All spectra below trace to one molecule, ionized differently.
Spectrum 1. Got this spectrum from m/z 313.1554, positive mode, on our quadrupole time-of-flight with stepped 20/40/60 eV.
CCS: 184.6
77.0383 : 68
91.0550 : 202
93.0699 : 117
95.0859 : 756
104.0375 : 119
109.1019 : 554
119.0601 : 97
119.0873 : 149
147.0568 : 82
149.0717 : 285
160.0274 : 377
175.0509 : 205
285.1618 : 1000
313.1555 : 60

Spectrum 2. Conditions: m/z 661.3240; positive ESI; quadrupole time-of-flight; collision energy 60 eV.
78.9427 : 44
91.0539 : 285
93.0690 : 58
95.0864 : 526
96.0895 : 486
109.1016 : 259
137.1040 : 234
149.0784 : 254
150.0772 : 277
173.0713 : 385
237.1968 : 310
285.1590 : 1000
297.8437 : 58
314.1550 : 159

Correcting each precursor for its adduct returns 330.1587 from 313.1554 as [M+H-H2O]+; 330.1584 from 661.3240 as [2M+H]+.
Q: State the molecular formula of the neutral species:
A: C18H22N2O4
Q: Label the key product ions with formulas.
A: from the [2M+H]+ precursor, 285.1590 C17H21N2O2+; 173.0713 C10H9N2O+; 109.1016 C8H13+; 95.0864 C7H11+; 91.0539 C7H7+
Q: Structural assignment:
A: COc1ccc(C#N)cc1NC(=O)CC1(C(=O)O)CCCCCC1
Q: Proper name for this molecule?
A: 1-{[(5-cyano-2-methoxyphenyl)carbamoyl]methyl}cycloheptane-1-carboxylic acid
